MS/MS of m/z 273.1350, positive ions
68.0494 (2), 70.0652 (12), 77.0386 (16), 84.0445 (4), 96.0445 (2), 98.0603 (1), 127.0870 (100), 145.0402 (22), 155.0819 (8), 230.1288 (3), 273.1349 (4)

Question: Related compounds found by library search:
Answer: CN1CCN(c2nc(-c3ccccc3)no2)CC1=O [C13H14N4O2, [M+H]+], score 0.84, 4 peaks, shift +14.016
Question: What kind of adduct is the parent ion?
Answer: [M+H]+
Question: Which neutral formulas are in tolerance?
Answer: C14H16N4O2 (+1.5 ppm), C11H17FN4O3 (-2.7 ppm), C7H21FN6S2 (+8.9 ppm); 20 CHNOPSFCl formulas within 10 ppm
Question: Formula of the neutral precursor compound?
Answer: C14H16N4O2
Question: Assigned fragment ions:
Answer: 145.0402 C8H5N2O+; 127.0870 C6H11N2O+; 84.0445 C4H6NO+; 77.0386 C6H5+; 70.0652 C4H8N+
Question: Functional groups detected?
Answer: lactam; benzene ring
Question: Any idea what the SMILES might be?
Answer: CN1CCC(N(C)c2nc(-c3ccccc3)no2)C1=O
Question: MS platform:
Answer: Bruker timsTOF Pro 2
Question: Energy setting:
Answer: 20/40/60 eV combined
Question: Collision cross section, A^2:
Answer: 160.1
